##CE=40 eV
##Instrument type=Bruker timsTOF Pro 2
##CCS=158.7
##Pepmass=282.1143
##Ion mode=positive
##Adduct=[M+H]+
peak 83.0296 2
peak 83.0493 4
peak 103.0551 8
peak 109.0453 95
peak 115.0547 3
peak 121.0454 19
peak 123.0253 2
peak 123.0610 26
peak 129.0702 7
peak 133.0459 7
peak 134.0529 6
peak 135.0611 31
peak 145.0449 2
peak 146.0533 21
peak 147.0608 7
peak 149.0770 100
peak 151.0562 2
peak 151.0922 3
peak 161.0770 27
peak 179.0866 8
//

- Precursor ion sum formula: C14H17FNO4+
- Give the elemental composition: C14H16FNO4
- Write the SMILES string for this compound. O=C(O)CNC(=O)C1(c2cccc(F)c2)CCOCC1
